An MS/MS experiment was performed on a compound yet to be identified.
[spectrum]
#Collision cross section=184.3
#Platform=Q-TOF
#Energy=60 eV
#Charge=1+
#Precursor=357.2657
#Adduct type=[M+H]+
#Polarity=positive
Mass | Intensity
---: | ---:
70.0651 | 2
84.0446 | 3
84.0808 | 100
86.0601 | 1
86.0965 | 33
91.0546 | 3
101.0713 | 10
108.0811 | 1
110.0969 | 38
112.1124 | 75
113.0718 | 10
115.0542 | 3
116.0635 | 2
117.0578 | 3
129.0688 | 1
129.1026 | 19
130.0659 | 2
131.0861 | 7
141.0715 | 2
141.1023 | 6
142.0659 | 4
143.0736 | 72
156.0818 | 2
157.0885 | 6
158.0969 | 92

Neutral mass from [M+H]+: 357.2657 - 1.0073 = 356.2584 Da.
Exam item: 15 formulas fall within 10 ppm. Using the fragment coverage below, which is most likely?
C18H33FN4O2 -0.9 ppm, 78%
C21H32N4O +2.3 ppm, 99%
C19H37N2O2P -2.4 ppm, 76%
C11H30F2N10O +3.4 ppm, 67%
C14H29FN10 +6.6 ppm, 69%
Result: C21H32N4O explains the most MS/MS signal at +2.3 ppm, RDBE 8.
Can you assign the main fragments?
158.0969 C11H12N+, loss of C10H21N3O
143.0736 C10H9N+, loss of C11H24N3O
112.1124 C7H14N+, loss of C14H19N3O
110.0969 C7H12N+, loss of C14H21N3O
84.0808 C5H10N+, loss of C16H23N3O
Which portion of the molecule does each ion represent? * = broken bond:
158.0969 *CCc1c[nH]c2cc(C)ccc12
143.0736 *Cc1c[nH]c2cc(C)ccc12
112.1124 *CCCN1CCCC1
110.0969 *CCCN1CCCC1
These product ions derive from CCN(CCCN1CCCC1)C(=O)NCCc1c[nH]c2cc(C)ccc12, molecular formula C21H32N4O.
